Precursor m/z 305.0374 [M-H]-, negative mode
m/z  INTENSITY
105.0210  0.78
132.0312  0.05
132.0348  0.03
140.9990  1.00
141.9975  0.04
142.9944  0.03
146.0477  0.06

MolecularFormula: C11H15ClN2O4S. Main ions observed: 141.9975 C5H4NO2S-. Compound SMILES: O=S(=O)(Nc1cc(O)ccc1Cl)N1CCCOCC1. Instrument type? Bruker timsTOF Pro 2. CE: 60 eV. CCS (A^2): 171.9.
